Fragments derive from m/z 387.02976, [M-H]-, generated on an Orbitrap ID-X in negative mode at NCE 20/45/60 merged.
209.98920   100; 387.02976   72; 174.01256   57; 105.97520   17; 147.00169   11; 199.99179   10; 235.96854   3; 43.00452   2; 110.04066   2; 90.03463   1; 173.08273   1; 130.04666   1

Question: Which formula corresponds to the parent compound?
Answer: C15H12ClF3N4OS
Question: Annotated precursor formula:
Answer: C15H11ClF3N4OS-
Question: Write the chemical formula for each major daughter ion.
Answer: 209.98920 C8H5ClN3S-, 199.99179 C9H2N3OS-
Question: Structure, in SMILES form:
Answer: O=C(Nc1cnc(-c2ccc(Cl)s2)nc1)N1CC2CC2(C(F)(F)F)C1
